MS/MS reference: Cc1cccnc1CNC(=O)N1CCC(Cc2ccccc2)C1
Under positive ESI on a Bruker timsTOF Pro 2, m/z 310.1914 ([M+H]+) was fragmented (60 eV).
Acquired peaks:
dominant, 30-100%: 106.066 [C7H8N+] | intermediate, 5-30%: 77.039 [C6H5+], 79.055 [C6H7+], 91.055 [C7H7+], 117.070 [C9H9+] | minor, 0-5%: 65.039 [C5H5+], 78.034 [C5H4N+], 105.070 [C8H9+], 115.055 [C9H7+], 149.071 [C8H9N2O+]
